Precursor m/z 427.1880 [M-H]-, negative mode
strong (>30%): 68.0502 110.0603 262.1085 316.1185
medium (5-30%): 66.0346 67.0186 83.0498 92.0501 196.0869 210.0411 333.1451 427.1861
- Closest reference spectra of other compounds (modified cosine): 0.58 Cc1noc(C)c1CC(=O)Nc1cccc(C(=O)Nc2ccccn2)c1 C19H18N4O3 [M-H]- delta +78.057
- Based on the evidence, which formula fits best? C24H24N6O2
- Proposed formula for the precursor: C24H23N6O2-
- Write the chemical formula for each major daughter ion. 316.1185 C18H14N5O-, 262.1085 C15H12N5-, 110.0603 C6H8NO-
- Anyone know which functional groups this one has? amide; benzene ring; furan; pyrazole
- Give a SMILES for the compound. Cc1ccc(CNC(=O)CCc2nnc3c4cc(-c5ccc(C)c(C)c5)nn4ccn23)o1
- Instrument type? Orbitrap ID-X, MSn scans merged into one pseudo-MS2
- Collision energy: stepped or merged NCE 20/30/40/60
